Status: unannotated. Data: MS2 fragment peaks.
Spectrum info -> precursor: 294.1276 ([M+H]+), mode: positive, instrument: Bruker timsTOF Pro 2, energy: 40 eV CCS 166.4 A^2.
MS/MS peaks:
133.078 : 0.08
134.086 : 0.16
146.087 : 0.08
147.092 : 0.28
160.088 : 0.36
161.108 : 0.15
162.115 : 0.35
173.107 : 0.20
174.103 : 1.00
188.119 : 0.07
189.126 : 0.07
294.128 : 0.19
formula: C14H19N3O2S
smiles: Cn1nccc1C1=CC2CCC(C1)N2S(=O)(=O)C1CC1
name: 8-(cyclopropanesulfonyl)-3-(1-methyl-1H-pyrazol-5-yl)-8-azabicyclo[3.2.1]oct-2-ene
